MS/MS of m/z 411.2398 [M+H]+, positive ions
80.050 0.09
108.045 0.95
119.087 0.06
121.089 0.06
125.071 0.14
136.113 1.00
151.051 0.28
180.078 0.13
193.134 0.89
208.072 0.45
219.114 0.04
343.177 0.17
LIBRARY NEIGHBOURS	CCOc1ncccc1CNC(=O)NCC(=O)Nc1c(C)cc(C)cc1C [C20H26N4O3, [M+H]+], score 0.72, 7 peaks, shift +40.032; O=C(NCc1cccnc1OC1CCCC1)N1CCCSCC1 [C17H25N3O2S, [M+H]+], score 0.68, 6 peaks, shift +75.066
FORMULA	C23H30N4O3
SMILES	Cc1cc(C)c(NC(=O)CNC(=O)NCc2cccnc2OC2CCCC2)c(C)c1
NAME	2-[({[2-(cyclopentyloxy)pyridin-3-yl]methyl}carbamoyl)amino]-N-(2,4,6-trimethylphenyl)acetamide
INSTRUMENT	Bruker timsTOF Pro 2
COLLISION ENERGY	20/40/60 eV combined
CCS	289.6
